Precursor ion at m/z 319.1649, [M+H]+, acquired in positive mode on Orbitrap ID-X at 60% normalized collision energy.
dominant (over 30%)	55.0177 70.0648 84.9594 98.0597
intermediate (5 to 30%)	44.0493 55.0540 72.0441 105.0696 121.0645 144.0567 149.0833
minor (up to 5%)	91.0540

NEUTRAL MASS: 318.1580
PRECURSOR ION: C17H23N2O4+
FRAGMENTS: 149.0833 C9H11NO+, 144.0567 C10H8O+, 98.0597 C5H8NO+, 72.0441 C3H6NO+, 70.0648 C4H8N+, 55.0540 C4H7+, 55.0177 C3H3O+, 44.0493 C2H6N+
DIAGNOSTIC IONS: 91.0540 = benzyl/tropylium
FORMULA: C17H22N2O4
SMILES: COc1cccc(C2CN(C(=O)C3CCCC(=O)N3)CCO2)c1
